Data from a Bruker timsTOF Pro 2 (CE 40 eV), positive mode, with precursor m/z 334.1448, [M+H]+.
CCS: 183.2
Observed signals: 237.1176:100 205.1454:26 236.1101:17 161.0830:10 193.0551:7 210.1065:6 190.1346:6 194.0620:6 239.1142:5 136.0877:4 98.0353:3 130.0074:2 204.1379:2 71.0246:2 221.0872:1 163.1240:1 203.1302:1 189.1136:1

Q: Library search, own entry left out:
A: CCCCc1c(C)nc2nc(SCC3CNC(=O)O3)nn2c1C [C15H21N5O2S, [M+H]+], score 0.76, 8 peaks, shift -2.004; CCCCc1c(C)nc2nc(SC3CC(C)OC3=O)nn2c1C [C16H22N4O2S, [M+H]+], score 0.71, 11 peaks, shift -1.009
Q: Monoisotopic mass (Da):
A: 333.1372
Q: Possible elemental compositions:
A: C16H22F3NOS (+0.3 ppm), C14H19N7OS (+1.0 ppm), C21H19NO3 (+3.1 ppm); 52 CHNOPSFCl formulas within 10 ppm
Q: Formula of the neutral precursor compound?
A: C14H19N7OS
Q: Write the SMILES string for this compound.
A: CCCCc1c(C)nc2nc(SCc3nc(=O)[nH][nH]3)nn2c1C
